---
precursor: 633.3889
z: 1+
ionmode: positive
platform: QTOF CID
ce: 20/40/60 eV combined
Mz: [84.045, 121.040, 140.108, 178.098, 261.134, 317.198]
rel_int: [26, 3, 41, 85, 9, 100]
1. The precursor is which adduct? [2M+H]+
2. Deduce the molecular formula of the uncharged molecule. C17H24N4O2
3. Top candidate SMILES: C=CCNC(=O)c1ccc(NC2CC(=O)N(C(C)(C)C)C2)nc1
